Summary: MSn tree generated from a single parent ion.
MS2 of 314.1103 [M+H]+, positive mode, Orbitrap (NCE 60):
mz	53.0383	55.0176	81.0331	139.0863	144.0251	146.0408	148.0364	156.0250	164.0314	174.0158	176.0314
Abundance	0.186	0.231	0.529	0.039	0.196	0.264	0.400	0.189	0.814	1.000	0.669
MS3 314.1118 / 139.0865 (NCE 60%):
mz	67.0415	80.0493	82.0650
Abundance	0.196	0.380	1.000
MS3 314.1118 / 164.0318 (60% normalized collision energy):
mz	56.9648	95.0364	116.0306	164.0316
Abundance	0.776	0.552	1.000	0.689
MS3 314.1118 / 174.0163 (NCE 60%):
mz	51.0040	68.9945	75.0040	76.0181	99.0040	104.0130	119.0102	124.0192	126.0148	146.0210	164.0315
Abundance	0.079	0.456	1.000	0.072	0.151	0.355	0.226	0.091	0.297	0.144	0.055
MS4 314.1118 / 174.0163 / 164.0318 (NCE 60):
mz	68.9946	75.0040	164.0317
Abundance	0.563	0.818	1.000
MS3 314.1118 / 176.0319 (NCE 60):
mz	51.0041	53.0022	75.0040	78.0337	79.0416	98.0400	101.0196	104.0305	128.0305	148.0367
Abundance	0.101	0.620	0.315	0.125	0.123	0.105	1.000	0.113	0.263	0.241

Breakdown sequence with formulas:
C14H15F3N3O2+, minus C7H4F3NO gives C7H11N2O+
C14H15F3N3O2+, minus C7H12N2O gives C7H3F3NO+
C14H15F3N3O2+, minus C7H10N2O gives C7H5F3NO+
1. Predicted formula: C14H14F3N3O2
2. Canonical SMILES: O=C1CC2(CCN(C(=O)c3cncc(C(F)(F)F)c3)C2)CN1
